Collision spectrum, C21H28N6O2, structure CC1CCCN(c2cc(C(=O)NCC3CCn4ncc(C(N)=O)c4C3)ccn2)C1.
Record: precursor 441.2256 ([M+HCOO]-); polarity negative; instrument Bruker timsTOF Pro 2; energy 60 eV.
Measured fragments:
strong (>30%): 133.077 175.124 176.083
medium (5-30%): 158.071 218.130 272.177
weak (<5%): 121.078 131.062 162.068 164.082
